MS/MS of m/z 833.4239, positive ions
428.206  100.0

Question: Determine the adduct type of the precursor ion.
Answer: [2M+Na]+
Question: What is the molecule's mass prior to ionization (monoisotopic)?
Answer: 405.2165
Question: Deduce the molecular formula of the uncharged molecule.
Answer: C23H27N5O2
Question: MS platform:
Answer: Bruker timsTOF Pro 2
Question: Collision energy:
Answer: 40 eV
Question: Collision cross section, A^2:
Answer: 282.4
